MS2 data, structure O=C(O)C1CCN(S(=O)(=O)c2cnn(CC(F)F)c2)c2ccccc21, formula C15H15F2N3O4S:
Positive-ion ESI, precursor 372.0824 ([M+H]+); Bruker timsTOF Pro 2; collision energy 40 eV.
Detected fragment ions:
- big peaks (30-100%): 132.081 [C9H10N+]	177.079 [C10H11NO2+]
- mid-size peaks (5-30%): 130.065 [C9H8N+]
- small peaks (0-5%): 132.049	167.085	176.071
Ion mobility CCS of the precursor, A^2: 184.7
